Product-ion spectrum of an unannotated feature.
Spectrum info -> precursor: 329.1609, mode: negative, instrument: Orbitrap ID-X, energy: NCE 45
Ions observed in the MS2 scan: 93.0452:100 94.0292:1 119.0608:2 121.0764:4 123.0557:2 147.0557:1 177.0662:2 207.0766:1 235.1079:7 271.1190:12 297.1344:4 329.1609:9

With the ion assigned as [M-H]-, the free molecule has mass 329.1609 + 1.0073 = 330.1682.
Of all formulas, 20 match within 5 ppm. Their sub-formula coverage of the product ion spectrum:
C11H23N8O2P +0.1 ppm, 100%
C12H23ClN8O -0.5 ppm, 100%
C10H19FN10O2 +1.6 ppm, 91%
C15H24F2N4S -2.4 ppm, 92%
C17H22N4O3 -3.1 ppm, 100%
Candidate C17H22N4O3 preferred (-3.1 ppm, RDBE 9); candidates such as C11H23N8O2P achieve the same coverage only with more heteroatom kinds.
Top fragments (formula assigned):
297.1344 C16H17N4O2-, loss of methanol (CH4O)
271.1190 C14H15N4O2-, loss of C3H6O
235.1079 C12H15N2O3-, loss of C5H6N2
121.0764 C7H9N2-, loss of C10H12N2O3
93.0452 C5H5N2-, loss of C12H16N2O3
Putative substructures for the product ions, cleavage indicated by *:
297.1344 *CCOc1cc(CNC(=O)C2CCc3nc[nH]c3C2)ccn1
271.1190 *Oc1cc(CNC(=O)C2CCc3nc[nH]c3C2)ccn1
121.0764 *C1CCc2nc[nH]c2C1
Everything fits COCCOc1cc(CNC(=O)C2CCc3nc[nH]c3C2)ccn1, a C17H22N4O3 molecule.
